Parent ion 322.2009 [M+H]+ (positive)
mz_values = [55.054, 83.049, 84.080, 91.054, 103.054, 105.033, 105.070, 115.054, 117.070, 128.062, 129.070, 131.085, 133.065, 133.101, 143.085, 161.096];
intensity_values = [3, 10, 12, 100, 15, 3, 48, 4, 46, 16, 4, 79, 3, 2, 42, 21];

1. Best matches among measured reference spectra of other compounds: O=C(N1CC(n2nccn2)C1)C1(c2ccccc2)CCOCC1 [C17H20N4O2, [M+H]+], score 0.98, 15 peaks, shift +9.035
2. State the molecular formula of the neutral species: C18H27NO4
3. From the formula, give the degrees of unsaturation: 6
4. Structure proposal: COCCC(C)(O)CNC(=O)C1(c2ccccc2)CCOCC1
5. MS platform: Orbitrap ID-X
6. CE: 60% (normalized)
